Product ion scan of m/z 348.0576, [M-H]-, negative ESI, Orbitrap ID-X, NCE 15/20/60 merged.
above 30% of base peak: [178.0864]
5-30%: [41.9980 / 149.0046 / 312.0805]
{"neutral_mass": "349.0652", "candidate_formulas": "C14H9F6N3O (-0.3 ppm), C16H16ClN3O2S (-0.9 ppm), C8H20ClN5O4S2 (+1.0 ppm); 51 CHNOPSFCl formulas within 5 ppm", "formula": "C16H16ClN3O2S", "fragments": "312.0805 C16H14N3O2S-; 149.0046 C6H3N3S-; 41.9980 CNO-", "diagnostic_ions": "41.9980 = cyanate", "groups": "amide; benzene ring; pyridine; aryl chloride", "smiles": "CCCOc1ccc(C(=O)NC(=S)Nc2cccnc2Cl)cc1", "name": "N-[(2-chloropyridin-3-yl)carbamothioyl]-4-propoxybenzamide"}
